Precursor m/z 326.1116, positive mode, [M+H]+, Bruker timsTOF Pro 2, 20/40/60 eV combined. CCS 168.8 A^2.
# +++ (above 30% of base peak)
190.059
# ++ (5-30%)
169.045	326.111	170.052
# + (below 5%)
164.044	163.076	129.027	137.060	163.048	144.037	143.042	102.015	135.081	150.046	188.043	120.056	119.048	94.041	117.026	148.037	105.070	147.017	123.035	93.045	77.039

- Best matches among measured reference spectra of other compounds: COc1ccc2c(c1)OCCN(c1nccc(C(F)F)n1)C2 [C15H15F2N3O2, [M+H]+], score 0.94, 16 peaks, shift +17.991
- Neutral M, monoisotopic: 325.1038
- Possible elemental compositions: C10H17F6N3S (-1.3 ppm), C15H14F3N3O2 (+1.6 ppm), C12H23NO5S2 (+7.9 ppm); 59 CHNOPSFCl formulas within 10 ppm
- What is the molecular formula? C15H14F3N3O2
- Assigned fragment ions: 190.059 C7H7F3N3+, 170.052 C7H6F2N3+, 164.044 C5H5F3N3+, 163.076 C10H11O2+, 137.060 C8H9O2+
- Single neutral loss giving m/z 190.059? C8H8O2
- Which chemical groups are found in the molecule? methoxy, benzene ring, pyrimidine, trifluoromethyl
- Write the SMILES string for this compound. COc1ccc2c(c1)OCCN(c1nccc(C(F)(F)F)n1)C2
